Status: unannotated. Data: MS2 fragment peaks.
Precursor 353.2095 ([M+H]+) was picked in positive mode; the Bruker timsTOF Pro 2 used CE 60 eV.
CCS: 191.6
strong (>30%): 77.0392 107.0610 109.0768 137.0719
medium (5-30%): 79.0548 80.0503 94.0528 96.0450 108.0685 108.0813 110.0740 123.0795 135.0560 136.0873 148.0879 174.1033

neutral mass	352.2012
fragments	137.0719 C7H9N2O+, 109.0768 C6H9N2+, 108.0685 C6H8N2+, 107.0610 C6H7N2+, 77.0392 C6H5+
formula	C19H24N6O
groups	amide, pyrrolidine
name	4-[(3R,4R)-3-cyclopropyl-4-(3-cyclopropyl-1H-1,2,4-triazol-5-yl)pyrrolidine-1-carbonyl]-3,6-dimethylpyridazine
smiles	Cc1cc(C(=O)N2CC(c3nc(C4CC4)n[nH]3)C(C3CC3)C2)c(C)nn1
